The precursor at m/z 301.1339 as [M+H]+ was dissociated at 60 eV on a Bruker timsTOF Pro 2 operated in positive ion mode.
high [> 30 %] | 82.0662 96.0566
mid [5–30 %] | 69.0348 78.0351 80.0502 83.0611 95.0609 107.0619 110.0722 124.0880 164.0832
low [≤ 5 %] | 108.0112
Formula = C12H20N4O3S
Smiles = C1(c2nc(C3CCCN(S(=O)(=O)N(C)C)C3)no2)CC1
